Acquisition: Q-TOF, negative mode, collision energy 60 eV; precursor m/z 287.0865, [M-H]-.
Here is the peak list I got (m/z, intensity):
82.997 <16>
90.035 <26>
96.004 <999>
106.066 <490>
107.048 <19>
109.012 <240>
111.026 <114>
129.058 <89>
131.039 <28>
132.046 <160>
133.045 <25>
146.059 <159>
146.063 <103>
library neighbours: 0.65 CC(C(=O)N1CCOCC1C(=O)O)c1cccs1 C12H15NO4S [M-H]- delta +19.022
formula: C15H16N2O2S
fragments: 146.059 C9H8NO-; 132.046 C8H6NO-; 129.058 C9H7N-; 111.026 C6H7S-; 109.012 C6H5S-; 106.066 C7H8N-; 96.004 C5H4S-
name: N-[2-(carbamoylmethyl)phenyl]-3-(thiophen-3-yl)propanamide
smiles: NC(=O)Cc1ccccc1NC(=O)CCc1ccsc1
